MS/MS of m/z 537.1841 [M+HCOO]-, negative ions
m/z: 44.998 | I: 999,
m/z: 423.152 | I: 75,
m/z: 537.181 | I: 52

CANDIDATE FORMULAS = C26H29ClN6S (-0.8 ppm), C19H37FO9S2 (-0.8 ppm), C23H32N4O4S2 (-1.2 ppm), C17H31F3N4O7S (-1.3 ppm); 167 CHNOPSFCl formulas within 5 ppm
FORMULA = C23H32N4O4S2
SMILES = Cc1sc(-c2noc(C3CC3)n2)cc1S(=O)(=O)N1CCC(C(=O)NC2CCC(C)CC2)CC1
INSTRUMENT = Orbitrap ID-X
COLLISION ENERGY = NCE 15
